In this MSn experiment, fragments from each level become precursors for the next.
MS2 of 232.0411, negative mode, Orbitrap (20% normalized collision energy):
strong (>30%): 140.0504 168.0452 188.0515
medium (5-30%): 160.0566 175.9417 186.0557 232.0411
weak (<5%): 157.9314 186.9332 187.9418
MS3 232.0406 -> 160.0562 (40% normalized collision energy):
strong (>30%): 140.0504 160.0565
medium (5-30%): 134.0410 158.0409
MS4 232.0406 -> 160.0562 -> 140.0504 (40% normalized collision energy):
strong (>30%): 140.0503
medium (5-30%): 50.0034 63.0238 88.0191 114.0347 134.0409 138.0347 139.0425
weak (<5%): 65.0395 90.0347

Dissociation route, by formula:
C12H7FNO3- -(C2O3)-> C10H7FN- -(FH)-> C10H6N-
Determine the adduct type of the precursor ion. [M-H]-. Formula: C12H8FNO3. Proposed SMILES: n1(-c2ccccc2F)cc(C(=O)O)ccc1=O.
